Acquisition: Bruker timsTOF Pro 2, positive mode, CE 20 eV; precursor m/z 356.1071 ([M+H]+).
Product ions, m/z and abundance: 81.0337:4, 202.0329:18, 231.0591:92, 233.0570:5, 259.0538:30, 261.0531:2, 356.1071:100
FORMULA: C18H17N3O3S
SMILES: Cc1nc(-c2ccccc2)sc1C(=O)NCC(=O)NCc1ccco1
NAME: N-[(furan-2-yl)methyl]-2-[(4-methyl-2-phenyl-1,3-thiazol-5-yl)formamido]acetamide
